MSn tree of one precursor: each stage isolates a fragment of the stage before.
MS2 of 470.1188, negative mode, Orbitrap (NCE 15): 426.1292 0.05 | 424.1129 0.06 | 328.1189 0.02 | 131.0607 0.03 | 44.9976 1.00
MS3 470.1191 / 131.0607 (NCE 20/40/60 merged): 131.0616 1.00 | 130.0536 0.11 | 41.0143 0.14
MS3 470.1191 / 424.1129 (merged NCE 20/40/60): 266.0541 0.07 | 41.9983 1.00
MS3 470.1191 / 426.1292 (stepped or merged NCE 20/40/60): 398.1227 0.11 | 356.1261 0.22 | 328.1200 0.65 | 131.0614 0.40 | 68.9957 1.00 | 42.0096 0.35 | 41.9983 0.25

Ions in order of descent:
C21H15F3N7O3-, minus CH2O2 gives C20H13F3N7O-
C21H15F3N7O3-, minus CO2 gives C20H15F3N7O-
What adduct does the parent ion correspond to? [M+HCOO]-. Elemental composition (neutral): C20H14F3N7O. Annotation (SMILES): Cc1ccc(-n2nnnc2-c2cnc(-c3ccc(C(N)=O)cc3)nc2C(F)(F)F)cc1.
